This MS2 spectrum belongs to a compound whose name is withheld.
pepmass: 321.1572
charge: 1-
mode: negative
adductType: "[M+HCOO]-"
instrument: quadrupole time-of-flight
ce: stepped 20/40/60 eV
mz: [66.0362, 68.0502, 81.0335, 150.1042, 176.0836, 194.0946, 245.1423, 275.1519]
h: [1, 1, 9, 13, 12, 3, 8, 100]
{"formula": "C14H20N4O2", "smiles": "CC(C1CC1)n1cc(NC(=O)NC2C3COCC32)cn1", "name": "1-[1-(1-cyclopropylethyl)-1H-pyrazol-4-yl]-3-[(1R,5S,6R)-3-oxabicyclo[3.1.0]hexan-6-yl]urea"}
